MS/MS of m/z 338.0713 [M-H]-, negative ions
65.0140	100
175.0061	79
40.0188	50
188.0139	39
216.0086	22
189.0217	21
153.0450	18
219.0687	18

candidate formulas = C15H15ClFN3O3 (-0.1 ppm), C7H17Cl2F2N7O2 (-0.9 ppm), C9H16ClFN7O2P (+3.0 ppm), C13H19F2NO3S2 (+3.3 ppm); 42 CHNOPSFCl formulas within 5 ppm
formula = C15H15ClFN3O3
precursor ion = C15H14ClFN3O3-
smiles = OC(=O)c1cc(C(=O)N(CCC)Cc2c(F)cccc2Cl)n[nH]1
instrument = Orbitrap ID-X
collision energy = NCE 60
